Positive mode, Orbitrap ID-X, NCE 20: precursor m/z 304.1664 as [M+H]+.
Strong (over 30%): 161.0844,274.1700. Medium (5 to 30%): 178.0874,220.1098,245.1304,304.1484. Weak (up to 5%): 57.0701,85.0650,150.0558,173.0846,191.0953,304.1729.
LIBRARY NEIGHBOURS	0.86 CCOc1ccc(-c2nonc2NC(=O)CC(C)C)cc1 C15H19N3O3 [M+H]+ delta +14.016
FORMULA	C16H21N3O3
DIAGNOSTIC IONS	57.0701 = butyl cation
SMILES	CCCCC(=O)Nc1nonc1-c1ccc(OCC)c(C)c1
NAME	N-[4-(4-ethoxy-3-methylphenyl)-1,2,5-oxadiazol-3-yl]pentanamide
